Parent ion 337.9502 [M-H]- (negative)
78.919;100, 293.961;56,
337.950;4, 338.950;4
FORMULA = C10H11BrFNO4S
SMILES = Cc1c(Br)cc(S(=O)(=O)NCCF)cc1C(=O)O
INSTRUMENT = Bruker timsTOF Pro 2
COLLISION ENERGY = 20 eV
CCS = 163.0
